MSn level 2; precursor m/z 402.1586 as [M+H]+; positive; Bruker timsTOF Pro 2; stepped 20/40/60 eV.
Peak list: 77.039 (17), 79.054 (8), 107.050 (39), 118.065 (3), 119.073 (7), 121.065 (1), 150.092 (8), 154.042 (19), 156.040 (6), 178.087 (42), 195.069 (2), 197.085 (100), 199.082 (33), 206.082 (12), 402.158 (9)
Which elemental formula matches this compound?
C21H24ClN3O3
What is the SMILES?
O=C(COc1ccccc1)NC(C)C(=O)N1CCN(c2cccc(Cl)c2)CC1
